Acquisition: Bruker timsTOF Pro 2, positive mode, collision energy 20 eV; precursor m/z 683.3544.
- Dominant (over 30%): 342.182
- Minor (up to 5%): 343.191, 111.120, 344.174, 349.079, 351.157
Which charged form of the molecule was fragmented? [2M+H]+
State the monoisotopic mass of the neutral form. 341.1739
Based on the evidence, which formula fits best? C19H23N3O3
Peak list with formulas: 342.182 C19H24N3O3+
